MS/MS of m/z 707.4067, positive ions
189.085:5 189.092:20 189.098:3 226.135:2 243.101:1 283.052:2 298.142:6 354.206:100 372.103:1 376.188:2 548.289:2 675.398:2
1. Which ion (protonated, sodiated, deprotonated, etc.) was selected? [2M+H]+
2. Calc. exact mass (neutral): 353.1991
3. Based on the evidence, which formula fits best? C22H27NO3
4. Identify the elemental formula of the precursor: C44H55N2O6+
5. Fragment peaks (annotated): 354.206 C22H28NO3+; 298.142 C18H20NO3+; 189.092 C12H13O2+
6. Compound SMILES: CC(C)(C)c1ccc(O)c(NC(=O)c2cccc(C3CCCOC3)c2)c1
7. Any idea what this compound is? N-(5-tert-butyl-2-hydroxyphenyl)-3-(oxan-3-yl)benzamide
8. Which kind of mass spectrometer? Bruker timsTOF Pro 2
9. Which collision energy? 20/40/60 eV combined
10. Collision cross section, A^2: 255.4
